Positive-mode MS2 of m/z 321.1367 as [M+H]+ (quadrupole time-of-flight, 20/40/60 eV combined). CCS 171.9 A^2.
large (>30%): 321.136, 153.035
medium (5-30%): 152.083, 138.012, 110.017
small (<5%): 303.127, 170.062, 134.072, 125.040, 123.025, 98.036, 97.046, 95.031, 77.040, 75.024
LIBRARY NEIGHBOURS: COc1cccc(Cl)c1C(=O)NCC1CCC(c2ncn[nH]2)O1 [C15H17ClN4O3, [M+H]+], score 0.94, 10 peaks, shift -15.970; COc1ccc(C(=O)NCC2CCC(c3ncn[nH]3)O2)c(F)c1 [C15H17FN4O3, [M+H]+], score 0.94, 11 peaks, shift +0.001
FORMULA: C15H17FN4O3
NEUTRAL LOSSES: H2O (water) to 303.127
GROUPS: amide, methoxy, benzene ring, aryl fluoride
SMILES: COc1cccc(F)c1C(=O)NCC1CCC(c2ncn[nH]2)O1
